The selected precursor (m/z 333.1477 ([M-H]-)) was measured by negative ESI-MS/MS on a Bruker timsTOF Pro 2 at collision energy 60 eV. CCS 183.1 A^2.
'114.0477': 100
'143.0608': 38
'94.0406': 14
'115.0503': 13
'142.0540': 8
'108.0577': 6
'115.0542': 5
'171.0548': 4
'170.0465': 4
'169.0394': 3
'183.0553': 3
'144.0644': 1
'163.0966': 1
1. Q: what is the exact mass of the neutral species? 334.1542
2. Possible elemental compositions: C18H18N6O (+2.3 ppm), C17H23ClN4O (-3.2 ppm), C12H23ClN6O3 (+8.9 ppm); 48 CHNOPSFCl formulas within 10 ppm
3. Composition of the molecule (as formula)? C18H18N6O
4. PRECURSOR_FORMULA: C18H17N6O-
5. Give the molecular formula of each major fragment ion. 171.0548 C10H7N2O-, 143.0608 C9H7N2-, 142.0540 C9H6N2-, 108.0577 C5H6N3-, 94.0406 C4H4N3-
6. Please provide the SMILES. O=C(c1c[nH]nc1-c1ccccc1)N1CCN(c2cnccn2)CC1
